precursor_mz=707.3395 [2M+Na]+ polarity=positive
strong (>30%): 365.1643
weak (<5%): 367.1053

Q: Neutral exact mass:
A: 342.1744
Q: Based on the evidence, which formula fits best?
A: C20H23FN2O2
Q: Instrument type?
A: Bruker timsTOF Pro 2
Q: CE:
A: 20 eV
Q: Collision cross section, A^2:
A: 273.3
